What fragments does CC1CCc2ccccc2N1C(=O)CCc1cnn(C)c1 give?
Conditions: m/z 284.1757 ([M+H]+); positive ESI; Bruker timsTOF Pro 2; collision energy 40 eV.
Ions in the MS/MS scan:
<mz>95.0608 106.0655 109.0763 120.0812 132.0450 137.0713 146.0966 148.1123 200.1184</mz>
<intensity>100 15 5 30 2 3 2 11 7</intensity>
